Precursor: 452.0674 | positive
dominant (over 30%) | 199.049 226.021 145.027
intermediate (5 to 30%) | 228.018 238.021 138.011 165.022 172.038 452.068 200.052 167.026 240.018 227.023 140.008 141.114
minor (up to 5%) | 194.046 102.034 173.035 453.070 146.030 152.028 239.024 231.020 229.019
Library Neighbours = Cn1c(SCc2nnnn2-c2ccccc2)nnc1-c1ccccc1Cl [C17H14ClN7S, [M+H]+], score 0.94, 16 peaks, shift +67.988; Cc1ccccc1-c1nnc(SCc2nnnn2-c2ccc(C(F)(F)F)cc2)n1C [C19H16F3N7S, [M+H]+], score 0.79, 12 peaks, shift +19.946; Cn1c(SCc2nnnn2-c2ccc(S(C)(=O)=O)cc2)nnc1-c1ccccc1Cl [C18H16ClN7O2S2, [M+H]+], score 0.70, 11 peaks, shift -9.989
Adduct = [M+H]+
Candidate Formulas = C18H13ClF3N7S (+1.7 ppm), C17H14F5N3O4S (-5.3 ppm), C15H17Cl2F2N7OS (+9.1 ppm); 350 CHNOPSFCl formulas within 10 ppm
Formula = C18H13ClF3N7S
Smiles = Cn1c(SCc2nnnn2-c2ccc(C(F)(F)F)cc2)nnc1-c1ccccc1Cl
Instrument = Bruker timsTOF Pro 2
Collision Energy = 20/40/60 eV combined
Ccs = 205.8
